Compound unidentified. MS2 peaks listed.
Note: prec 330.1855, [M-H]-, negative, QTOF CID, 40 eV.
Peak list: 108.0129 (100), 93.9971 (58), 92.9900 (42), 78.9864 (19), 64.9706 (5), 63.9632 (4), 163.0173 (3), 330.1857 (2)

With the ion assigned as [M-H]-, the free molecule has mass 330.1855 + 1.0073 = 331.1928.
23 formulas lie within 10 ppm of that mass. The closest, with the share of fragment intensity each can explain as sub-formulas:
C15H29N3O3S -0.6 ppm, 100%
C16H30NO4P +4.6 ppm, 88%
C11H28F2N5O2P -6.3 ppm, 76%
In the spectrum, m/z 78.9864 is attributed to CH3O2S- from C15H29N3O3S, which C16H30NO4P cannot reproduce.
Best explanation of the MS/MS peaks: C15H29N3O3S (-0.6 ppm, RDBE 3).
Can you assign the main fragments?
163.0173 C4H7N2O3S-, loss of C11H21N
108.0129 C2H6NO2S-, loss of C13H22N2O
93.9971 CH4NO2S-, loss of C14H24N2O
92.9900 CH3NO2S-, loss of C14H25N2O
78.9864 CH3O2S-, loss of C14H25N3O
64.9706 HO2S-, loss of C15H27N3O
63.9632 O2S-, loss of C15H28N3O
This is N-[2-(methylsulfamoyl)ethyl]-9-azaspiro[5.6]dodecane-9-carboxamide (C15H29N3O3S): CNS(=O)(=O)CCNC(=O)N1CCCC2(CCCCC2)CC1
